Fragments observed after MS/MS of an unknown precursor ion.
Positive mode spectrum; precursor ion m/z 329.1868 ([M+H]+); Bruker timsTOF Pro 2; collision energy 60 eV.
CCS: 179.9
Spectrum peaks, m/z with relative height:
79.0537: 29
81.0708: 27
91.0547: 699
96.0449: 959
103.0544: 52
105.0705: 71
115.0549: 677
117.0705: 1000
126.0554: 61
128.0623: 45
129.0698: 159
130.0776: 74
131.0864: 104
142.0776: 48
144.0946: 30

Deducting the [M+H]+ adduct from the precursor gives 329.1868 - 1.0073 = 328.1795 Da.
Candidate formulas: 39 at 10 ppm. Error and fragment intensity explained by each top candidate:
C19H24N2O3 +2.5 ppm, 100%
C13H25N6O2P +5.7 ppm, 100%
C12H21FN8O2 +7.2 ppm, 100%
Rather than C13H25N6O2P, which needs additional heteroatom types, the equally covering C19H24N2O3 is selected (+2.5 ppm, RDBE 9).
Fragment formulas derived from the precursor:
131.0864 C10H11+, loss of C9H14N2O3
130.0776 C10H10+, loss of C9H15N2O3
129.0698 C10H9+, loss of C9H16N2O3
117.0705 C9H9+, loss of C10H16N2O3
115.0549 C9H7+, loss of C10H18N2O3
96.0449 C5H6NO+, loss of C14H19NO2
91.0547 C7H7+, loss of C12H18N2O3; benzyl/tropylium
Suggested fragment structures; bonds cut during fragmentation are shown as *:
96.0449 *Cc1cc(C)on1
91.0547 *C(*)c1ccccc1
Our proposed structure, Cc1cc(COCC(=O)N2CC(C)(C)CC2c2ccccc2)no1, matches the formula C19H24N2O3.
